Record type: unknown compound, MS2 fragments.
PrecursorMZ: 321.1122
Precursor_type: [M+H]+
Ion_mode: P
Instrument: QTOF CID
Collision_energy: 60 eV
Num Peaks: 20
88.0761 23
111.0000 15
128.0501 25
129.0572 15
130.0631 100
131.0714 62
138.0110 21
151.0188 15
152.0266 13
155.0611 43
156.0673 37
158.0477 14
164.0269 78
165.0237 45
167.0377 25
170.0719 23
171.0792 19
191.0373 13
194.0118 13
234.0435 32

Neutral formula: C15H17ClN4O2. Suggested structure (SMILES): Cc1cc(NC(=O)N2CCOCC2)nn1-c1ccccc1Cl.
